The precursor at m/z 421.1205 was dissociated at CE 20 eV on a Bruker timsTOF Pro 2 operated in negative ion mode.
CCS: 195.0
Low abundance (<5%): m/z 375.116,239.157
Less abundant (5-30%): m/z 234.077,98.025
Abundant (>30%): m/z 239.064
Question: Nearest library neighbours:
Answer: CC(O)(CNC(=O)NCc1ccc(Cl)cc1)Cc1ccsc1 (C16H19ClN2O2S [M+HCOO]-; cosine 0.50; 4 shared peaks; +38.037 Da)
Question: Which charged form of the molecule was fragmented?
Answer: [M+HCOO]-
Question: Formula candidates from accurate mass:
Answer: C16H22ClF5O2 (-1.5 ppm), C19H18F2N2O4 (-3.1 ppm), C15H30Cl2O4S (-5.0 ppm), C30H16 (-7.7 ppm), C14H26F2O5S2 (+8.8 ppm); 129 CHNOPSFCl formulas within 10 ppm
Question: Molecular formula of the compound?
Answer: C19H18F2N2O4
Question: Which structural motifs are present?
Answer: amide; lactam; phenol; methoxy; benzene ring; aryl fluoride
Question: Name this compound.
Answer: 1-(3,5-difluorophenyl)-N-[(4-hydroxy-3-methoxyphenyl)methyl]-5-oxopyrrolidine-3-carboxamide
Question: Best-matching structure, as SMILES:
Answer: COc1cc(CNC(=O)C2CC(=O)N(c3cc(F)cc(F)c3)C2)ccc1O
